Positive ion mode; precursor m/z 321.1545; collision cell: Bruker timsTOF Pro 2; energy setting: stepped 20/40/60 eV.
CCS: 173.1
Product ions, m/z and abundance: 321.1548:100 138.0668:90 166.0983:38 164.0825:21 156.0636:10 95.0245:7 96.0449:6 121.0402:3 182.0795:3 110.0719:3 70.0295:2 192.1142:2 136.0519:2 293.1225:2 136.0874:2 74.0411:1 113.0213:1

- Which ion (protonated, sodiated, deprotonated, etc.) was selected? [M+NH4]+
- What's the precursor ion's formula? C15H21N4O4+
- What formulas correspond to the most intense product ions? 182.0795 C9H12NO3+, 138.0668 C6H8N3O+, 121.0402 C6H5N2O+
- State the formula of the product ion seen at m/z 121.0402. C6H5N2O+
- m/z 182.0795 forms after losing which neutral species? C6H9N3O
- Elemental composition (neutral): C15H17N3O4
- Unsaturation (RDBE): 9
- What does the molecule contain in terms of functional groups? carboxylic acid, amide, methoxy, benzene ring, pyrazole
- SMILES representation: COc1cc(NC(=O)CCc2cnn(C)c2)ccc1C(=O)O
